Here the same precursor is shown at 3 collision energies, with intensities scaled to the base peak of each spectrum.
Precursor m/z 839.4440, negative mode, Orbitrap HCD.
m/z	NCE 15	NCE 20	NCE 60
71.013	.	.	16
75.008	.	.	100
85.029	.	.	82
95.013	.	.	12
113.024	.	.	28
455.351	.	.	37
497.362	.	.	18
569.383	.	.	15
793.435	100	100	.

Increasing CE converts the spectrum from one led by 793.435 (C42H65O14-) to one led by 75.008 (C2H3O3-).
1. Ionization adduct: [M+HCOO]-
2. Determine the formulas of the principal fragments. 793.435 C42H65O14-, 569.383 C35H53O6-, 497.362 C32H49O4-, 455.351 C30H47O3-, 113.024 C5H5O3-, 95.013 C5H3O2-, 85.029 C4H5O2-, 75.008 C2H3O3-
3. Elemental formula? C42H66O14
4. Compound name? Wedelin
5. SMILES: CC1(C)CCC2(C(=O)OC3OC(CO)C(O)C(O)C3O)CCC3(C)C(=CCC4C5(C)CCC(OC6OC(C(=O)O)C(O)C(O)C6O)C(C)(C)C5CCC43C)C2C1
6. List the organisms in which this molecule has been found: Panax japonicus, Chenopodium quinoa and others
